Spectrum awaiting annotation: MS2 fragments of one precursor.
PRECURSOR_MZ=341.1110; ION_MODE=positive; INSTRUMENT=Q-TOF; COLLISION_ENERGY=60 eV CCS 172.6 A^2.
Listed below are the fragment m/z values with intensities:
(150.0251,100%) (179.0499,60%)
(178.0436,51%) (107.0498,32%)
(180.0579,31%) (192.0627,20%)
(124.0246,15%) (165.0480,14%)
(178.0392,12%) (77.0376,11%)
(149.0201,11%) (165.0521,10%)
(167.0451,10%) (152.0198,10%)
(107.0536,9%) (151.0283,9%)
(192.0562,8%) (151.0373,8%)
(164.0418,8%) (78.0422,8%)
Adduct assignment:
[M+H]+
Anyone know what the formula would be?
C14H20N4O2S2
Compound:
1-(2-methanesulfonylethyl)-4-{5-methylthieno[2,3-d]pyrimidin-4-yl}piperazine
Putative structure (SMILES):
Cc1csc2ncnc(N3CCN(CCS(C)(=O)=O)CC3)c12
